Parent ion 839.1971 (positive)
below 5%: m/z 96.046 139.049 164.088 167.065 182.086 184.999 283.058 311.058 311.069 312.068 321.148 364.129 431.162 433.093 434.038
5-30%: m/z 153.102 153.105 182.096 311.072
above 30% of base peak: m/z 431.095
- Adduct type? [2M+Na]+
- Candidate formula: C18H15F3N4O4
- Exercise: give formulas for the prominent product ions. 139.049 C6H7N2O2+
- Calculate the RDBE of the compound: 12
- Structure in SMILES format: CCOC(=O)c1cnn(-c2ccc(C(=O)NCc3ccon3)cc2)c1C(F)(F)F
- Instrument: Bruker timsTOF Pro 2
- Energy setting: 60 eV
- CCS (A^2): 277.6
